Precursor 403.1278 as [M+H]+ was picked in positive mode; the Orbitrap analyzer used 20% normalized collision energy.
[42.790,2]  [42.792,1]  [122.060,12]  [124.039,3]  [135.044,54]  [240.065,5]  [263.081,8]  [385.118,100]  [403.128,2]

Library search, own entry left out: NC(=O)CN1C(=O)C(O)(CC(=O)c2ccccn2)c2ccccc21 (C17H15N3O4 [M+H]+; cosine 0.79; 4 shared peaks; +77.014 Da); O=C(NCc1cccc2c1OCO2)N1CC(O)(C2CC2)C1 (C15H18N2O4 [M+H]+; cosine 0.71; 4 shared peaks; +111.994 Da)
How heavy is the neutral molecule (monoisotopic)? 402.1216
What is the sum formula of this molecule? C23H18N2O5
Losses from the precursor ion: H2O (water) to 385.118
Diagnostic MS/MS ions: 135.044 = methylenedioxybenzyl or methoxybenzoyl
Contained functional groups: lactam, ketone, alcohol, benzene ring, pyridine
Structure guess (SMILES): O=C(CC1(O)C(=O)N(Cc2ccc3c(c2)OCO3)c2ccccc21)c1ccccn1
